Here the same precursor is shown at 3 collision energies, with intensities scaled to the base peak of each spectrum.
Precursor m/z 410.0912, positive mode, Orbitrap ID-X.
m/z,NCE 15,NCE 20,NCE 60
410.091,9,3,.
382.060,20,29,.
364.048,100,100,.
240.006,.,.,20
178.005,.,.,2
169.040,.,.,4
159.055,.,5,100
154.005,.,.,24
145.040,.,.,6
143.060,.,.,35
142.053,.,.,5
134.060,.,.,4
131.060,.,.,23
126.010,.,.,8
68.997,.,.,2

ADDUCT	[M+H]+
FRAGMENTS	382.060 C19H13ClN3O4+, 364.048 C19H11ClN3O3+, 131.060 C8H7N2+
FORMULA	C21H16ClN3O4
SMILES	CCOC(=O)c1c(Nc2ccccc2Cl)oc(C=C2C=Nc3ncccc32)c1O
NAME	Cdc7-IN-1
